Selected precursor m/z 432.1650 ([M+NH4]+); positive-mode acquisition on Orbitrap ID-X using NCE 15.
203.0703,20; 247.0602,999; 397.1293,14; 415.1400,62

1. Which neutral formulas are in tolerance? C14H17F3N10S (+0.3 ppm), C22H22O8 (-0.7 ppm), C13H19ClF4N8O (+1.3 ppm), C17H23ClN4O6 (+1.4 ppm); 101 CHNOPSFCl formulas within 5 ppm
2. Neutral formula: C22H22O8
3. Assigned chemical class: Lignans, neolignans and related compounds / Lignan lactones
4. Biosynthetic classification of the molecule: Shikimates and Phenylpropanoids / Lignans
5. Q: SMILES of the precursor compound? COc1cc(C2c3cc4c(c(O)c3CC3COC(=O)C32)OCO4)cc(OC)c1OC
6. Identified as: beta-Peltatin
7. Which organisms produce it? Podophyllum peltatum, Sinopodophyllum hexandrum and 30 more
